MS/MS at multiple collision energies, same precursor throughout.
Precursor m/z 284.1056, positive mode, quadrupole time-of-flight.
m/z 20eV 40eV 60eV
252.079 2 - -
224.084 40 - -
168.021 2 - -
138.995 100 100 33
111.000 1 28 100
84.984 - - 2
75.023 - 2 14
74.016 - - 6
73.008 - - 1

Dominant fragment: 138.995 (C7H4ClO+) at low energy, 111.000 (C6H4Cl+) at high energy.
How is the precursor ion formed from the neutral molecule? [M+H]+
Suggest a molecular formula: C14H18ClNO3
Give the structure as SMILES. COC(=O)C(CC(C)C)NC(=O)c1ccccc1Cl
